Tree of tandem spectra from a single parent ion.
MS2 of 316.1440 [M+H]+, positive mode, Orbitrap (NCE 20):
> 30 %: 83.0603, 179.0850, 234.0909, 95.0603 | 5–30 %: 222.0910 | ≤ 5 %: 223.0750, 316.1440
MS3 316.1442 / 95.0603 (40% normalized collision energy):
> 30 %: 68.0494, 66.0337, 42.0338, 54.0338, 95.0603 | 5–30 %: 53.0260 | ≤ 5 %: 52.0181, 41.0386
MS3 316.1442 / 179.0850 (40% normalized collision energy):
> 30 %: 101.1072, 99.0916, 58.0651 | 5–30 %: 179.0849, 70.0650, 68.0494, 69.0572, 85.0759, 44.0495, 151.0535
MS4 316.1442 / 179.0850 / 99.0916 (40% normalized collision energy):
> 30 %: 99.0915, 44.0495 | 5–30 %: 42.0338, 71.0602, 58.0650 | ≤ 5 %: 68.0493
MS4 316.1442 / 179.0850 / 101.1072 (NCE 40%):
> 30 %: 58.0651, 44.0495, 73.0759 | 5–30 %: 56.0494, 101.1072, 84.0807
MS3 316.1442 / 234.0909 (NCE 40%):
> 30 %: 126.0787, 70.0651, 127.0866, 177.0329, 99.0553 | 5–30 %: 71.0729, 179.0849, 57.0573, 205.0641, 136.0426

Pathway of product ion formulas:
C12H22N5O3S+, minus C7H15N3O3S gives C5H7N2+
C12H22N5O3S+, minus C6H7N3O gives C6H15N2O2S+, minus CH4O2S gives C5H11N2+
C12H22N5O3S+, minus C6H7N3O gives C6H15N2O2S+, minus CH2O2S gives C5H13N2+
C12H22N5O3S+, minus C4H6N2 gives C8H16N3O3S+
Question: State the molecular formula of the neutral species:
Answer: C12H21N5O3S
Question: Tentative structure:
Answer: Cc1[nH]ncc1CNC(=O)N1CCCN(S(C)(=O)=O)CC1
